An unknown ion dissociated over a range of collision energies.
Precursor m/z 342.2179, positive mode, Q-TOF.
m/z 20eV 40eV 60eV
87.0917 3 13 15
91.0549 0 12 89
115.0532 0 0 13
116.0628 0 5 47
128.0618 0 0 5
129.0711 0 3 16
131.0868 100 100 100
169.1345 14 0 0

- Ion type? [M+H]+
- What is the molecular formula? C20H27N3O2
- Structural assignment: N1(C(=O)C2CCC2)CCN(C(=O)NCc2ccc3c(c2)CCC3)CC1
